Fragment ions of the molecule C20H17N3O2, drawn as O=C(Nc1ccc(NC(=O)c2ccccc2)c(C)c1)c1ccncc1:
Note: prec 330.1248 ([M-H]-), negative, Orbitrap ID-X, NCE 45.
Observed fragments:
mz|rel_int|Annotation
251.0821|100|C15H11N2O2-
330.1245|32|C20H16N3O2-
233.0715|21|C15H9N2O-
208.0762|11|C14H10NO-
173.0351|9|C9H5N2O2-
225.0902|9|
252.0773|6|C14H10N3O2-
312.1140|6|C20H14N3O-
41.9981|4|CNO-
224.0951|2|C14H12N2O-
